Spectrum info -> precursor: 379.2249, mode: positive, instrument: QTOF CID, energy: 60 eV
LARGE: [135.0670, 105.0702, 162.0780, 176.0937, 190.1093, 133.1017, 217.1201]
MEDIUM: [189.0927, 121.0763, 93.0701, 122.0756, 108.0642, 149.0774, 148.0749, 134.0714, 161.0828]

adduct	[M+H]+
precursor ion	C21H27N6O+
formula	C21H26N6O
rdbe	12
smiles	Cc1ccc(C(C)(C)C(=O)N2CCN(c3ccc4nnc(C)n4n3)CC2)cc1
